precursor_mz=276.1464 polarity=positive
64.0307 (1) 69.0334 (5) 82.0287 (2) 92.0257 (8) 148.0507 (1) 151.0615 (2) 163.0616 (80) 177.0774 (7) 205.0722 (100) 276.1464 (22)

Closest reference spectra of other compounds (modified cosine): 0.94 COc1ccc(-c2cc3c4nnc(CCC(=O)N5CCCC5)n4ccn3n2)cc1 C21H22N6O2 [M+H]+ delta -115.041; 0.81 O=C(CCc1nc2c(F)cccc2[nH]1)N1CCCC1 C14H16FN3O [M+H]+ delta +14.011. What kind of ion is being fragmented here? [M+H]+. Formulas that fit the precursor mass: C8H20F3N5S (-0.1 ppm), C13H17N5O2 (+3.3 ppm), C12H22ClN3O2 (-3.4 ppm); 6 CHNOPSFCl formulas within 5 ppm. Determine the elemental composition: C13H17N5O2. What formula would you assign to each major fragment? 205.0722 C9H9N4O2+, 163.0616 C7H7N4O+, 92.0257 C6H4O+. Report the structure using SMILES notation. COc1ccc2nnc(CCC(=O)N3CCCC3)n2n1. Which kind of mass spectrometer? Orbitrap ID-X. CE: NCE 20/30/60 merged.
